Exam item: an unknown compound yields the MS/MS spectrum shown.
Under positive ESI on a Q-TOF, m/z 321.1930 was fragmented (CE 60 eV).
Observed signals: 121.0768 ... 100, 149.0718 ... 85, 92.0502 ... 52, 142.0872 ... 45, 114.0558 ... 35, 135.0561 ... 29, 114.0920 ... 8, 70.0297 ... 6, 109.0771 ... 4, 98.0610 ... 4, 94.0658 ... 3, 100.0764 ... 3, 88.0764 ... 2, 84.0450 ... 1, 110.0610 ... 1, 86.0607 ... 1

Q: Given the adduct [M+H]+, what is the neutral mass? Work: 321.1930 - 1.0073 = 320.1857 Da.
How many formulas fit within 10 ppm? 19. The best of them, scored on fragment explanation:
C16H24N4O3 +2.8 ppm, 100%
C10H25N8O2P +6.0 ppm, 70%
C9H21FN10O2 +7.6 ppm, 70%
C21H24N2O -9.8 ppm, 79%
C16H24N4O3 explains m/z 142.0872 as C7H12NO2+, a fragment for which C21H24N2O has no subformula.
Chosen: C16H24N4O3. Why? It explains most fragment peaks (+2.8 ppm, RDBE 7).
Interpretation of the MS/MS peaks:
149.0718 C8H9N2O+, loss of C8H16N2O2
142.0872 C7H12NO2+, loss of C9H13N3O
135.0561 C7H7N2O+, loss of C9H18N2O2
121.0768 C7H9N2+, loss of C9H16N2O3
114.0920 C6H12NO+, loss of C10H13N3O2
114.0558 C5H8NO2+, loss of C11H17N3O
92.0502 C6H6N+, loss of C10H19N3O3
The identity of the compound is Cc1cccc(NC(=O)CN(C)CCC(=O)N2CCOCC2)n1, formula C16H24N4O3.
Heads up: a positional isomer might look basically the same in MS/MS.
